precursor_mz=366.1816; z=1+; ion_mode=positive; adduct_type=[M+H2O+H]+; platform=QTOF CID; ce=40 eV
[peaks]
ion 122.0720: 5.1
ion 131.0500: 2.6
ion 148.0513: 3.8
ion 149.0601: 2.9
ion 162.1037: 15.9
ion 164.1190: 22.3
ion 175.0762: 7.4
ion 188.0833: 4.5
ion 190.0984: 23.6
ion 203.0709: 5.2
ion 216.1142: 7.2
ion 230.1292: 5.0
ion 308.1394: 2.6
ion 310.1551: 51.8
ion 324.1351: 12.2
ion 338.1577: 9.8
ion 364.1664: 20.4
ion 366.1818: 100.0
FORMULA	C18H22FN3O3
FRAGMENTS	310.1551 C18H20N3O2+; 230.1292 C13H16N3O+
SMILES	c1cn(C)c(C(NC(=O)c2ccc(OC)c(F)c2)C2CCOCC2)n1
